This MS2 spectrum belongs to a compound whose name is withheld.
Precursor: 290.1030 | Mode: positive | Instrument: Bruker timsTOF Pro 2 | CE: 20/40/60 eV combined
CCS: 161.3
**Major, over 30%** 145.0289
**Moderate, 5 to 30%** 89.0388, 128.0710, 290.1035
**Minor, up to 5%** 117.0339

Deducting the [M+H]+ adduct from the precursor gives 290.1030 - 1.0073 = 289.0957 Da.
10 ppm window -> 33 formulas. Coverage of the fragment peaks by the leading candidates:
C15H15NO5 +2.4 ppm, 100%
C13H12FN5O2 -6.2 ppm, 100%
C8H12FN7O4 +7.8 ppm, 100%
Tied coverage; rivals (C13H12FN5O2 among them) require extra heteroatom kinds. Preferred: C15H15NO5, +2.4 ppm, RDBE 9.
The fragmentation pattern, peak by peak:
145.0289 C9H5O2+, loss of C6H11NO3
128.0710 C6H10NO2+, loss of C9H6O3
117.0339 C8H5O+, loss of C7H11NO4
89.0388 C7H5+, loss of C8H11NO5
Proposed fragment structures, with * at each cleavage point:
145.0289 *C(=O)c1coc2ccccc12
117.0339 *c1coc2ccccc12
Structure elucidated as c12ccccc1c(C(=O)N1CCOC(CC(=O)O)C1)co2; its formula is C15H15NO5.
